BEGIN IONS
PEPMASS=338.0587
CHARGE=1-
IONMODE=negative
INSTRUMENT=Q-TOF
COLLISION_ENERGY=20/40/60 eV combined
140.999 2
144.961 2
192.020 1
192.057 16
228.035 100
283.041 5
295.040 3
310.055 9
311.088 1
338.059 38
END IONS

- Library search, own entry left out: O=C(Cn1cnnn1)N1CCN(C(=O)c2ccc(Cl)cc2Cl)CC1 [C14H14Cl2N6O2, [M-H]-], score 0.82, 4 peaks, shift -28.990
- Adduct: [M-H]-
- Determine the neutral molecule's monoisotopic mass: 339.0654
- Formula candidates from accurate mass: C14H15Cl2N5O (+1.8 ppm), C12H14ClN7OS (-2.7 ppm), C11H18ClF4NO2S (-6.8 ppm); 96 CHNOPSFCl formulas within 10 ppm
- Formula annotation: C14H15Cl2N5O
- Structure, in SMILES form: O=C(Cn1cnnn1)N1CCC(c2ccc(Cl)cc2Cl)CC1
